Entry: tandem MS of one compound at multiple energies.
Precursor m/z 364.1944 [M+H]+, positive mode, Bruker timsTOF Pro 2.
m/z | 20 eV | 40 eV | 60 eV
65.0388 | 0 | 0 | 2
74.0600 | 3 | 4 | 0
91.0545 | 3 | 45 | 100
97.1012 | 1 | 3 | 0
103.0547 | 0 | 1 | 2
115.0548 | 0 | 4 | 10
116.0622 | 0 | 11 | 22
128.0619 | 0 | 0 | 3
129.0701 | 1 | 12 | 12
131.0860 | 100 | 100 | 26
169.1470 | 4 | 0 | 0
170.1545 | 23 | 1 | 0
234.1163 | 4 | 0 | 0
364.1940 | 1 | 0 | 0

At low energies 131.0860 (C10H11+) dominates the spectrum; 91.0545 (C7H7+) does so at high energies.
{"fragments": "170.1545 C10H20NO+; 131.0860 C10H11+; 129.0701 C10H9+; 116.0622 C9H8+; 91.0545 C7H7+", "formula": "C20H29NO3S", "smiles": "CC1CCCCC1NC(=O)C(C)S(=O)(=O)Cc1ccccc1C1CC1"}
